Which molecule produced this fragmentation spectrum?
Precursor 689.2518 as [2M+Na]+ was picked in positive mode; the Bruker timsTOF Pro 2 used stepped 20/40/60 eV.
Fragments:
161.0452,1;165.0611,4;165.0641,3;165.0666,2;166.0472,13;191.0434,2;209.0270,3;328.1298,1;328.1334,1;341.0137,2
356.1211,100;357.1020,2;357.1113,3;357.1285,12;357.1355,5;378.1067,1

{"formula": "C16H19N3O5", "smiles": "COc1cc(-c2noc(CN3CCOCC3C(=O)O)n2)ccc1C"}
